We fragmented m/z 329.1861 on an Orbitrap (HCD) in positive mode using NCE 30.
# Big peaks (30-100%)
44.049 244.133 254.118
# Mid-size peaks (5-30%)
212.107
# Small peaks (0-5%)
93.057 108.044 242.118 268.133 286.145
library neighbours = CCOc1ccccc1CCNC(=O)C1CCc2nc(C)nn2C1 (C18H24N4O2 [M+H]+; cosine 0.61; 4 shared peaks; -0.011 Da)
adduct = [M+H]+
formula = C19H24N2O3
fragments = 268.133 C17H18NO2+; 254.118 C16H16NO2+; 244.133 C15H18NO2+; 212.107 C14H14NO+; 44.049 C2H6N+
smiles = COCCc1ccc(Oc2ccc(NC(=O)CC(C)N)cc2)cc1
